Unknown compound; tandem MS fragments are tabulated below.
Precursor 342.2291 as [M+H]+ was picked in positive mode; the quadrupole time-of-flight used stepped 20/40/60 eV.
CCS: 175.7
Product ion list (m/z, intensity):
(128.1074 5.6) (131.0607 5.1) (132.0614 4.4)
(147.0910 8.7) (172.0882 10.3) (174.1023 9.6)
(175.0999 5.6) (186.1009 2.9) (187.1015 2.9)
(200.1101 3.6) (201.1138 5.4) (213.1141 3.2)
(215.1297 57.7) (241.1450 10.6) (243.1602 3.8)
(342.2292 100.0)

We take [M+H]+, so the intact neutral weighs 342.2291 - 1.0073 = 341.2218 Da.
Q: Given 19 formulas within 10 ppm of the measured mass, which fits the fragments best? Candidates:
C19H27N5O +0.8 ppm, 94%
C11H31N7O3S +2.7 ppm, 63%
C17H32N3O2P -4.1 ppm, 77%
C18H32ClN3O -4.6 ppm, 71%
C18H31NO5 +4.7 ppm, 68%
In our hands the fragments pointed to C19H27N5O: +0.8 ppm, RDBE 9.
Top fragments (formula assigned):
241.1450 C14H17N4+, loss of C5H11NO
215.1297 C12H15N4+, loss of C7H13NO
174.1023 C10H12N3+, loss of C9H16N2O
172.0882 C10H10N3+, loss of C9H18N2O
147.0910 C9H11N2+, loss of C10H17N3O
Fragment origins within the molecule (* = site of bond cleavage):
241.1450 *CCN(CC*)c1ccc(-n2nc(C)cc2C)cn1
174.1023 *c1ccc(-n2nc(C)cc2C)cn1
172.0882 *c1ccc(-n2nc(C)cc2C)cn1
Confirmed: Cc1cc(C)n(-c2ccc(N3CCN(CC4CCOC4)CC3)nc2)n1 (C19H27N5O).
